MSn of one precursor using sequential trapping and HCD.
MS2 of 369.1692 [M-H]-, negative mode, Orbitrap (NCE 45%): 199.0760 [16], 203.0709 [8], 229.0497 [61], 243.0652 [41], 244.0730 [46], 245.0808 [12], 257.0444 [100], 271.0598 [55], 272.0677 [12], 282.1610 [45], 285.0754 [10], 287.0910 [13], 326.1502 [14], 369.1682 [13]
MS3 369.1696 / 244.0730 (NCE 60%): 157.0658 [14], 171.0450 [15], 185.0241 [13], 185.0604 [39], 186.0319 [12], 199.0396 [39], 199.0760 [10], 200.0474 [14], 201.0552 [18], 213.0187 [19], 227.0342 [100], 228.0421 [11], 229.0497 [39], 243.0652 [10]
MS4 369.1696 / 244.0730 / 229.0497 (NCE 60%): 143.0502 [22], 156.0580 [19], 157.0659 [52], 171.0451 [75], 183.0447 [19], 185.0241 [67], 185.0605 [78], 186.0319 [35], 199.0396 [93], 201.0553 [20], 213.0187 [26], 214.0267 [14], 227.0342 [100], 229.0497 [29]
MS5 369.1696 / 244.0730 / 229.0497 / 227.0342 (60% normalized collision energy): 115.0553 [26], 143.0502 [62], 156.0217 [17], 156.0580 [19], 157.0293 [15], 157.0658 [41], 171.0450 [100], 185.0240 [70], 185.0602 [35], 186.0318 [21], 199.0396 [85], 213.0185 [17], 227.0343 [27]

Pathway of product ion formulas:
C22H25O5-, minus C8H13O gives C14H12O4-, minus CH3 gives C13H9O4-, minus H2 gives C13H7O4-
1. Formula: C22H26O5
2. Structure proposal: COC1=C(C)C(=O)c2c(cc(O)c3c2OC(C)C3(C)CCC=C(C)C)C1=O
3. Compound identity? Furaquinocin C
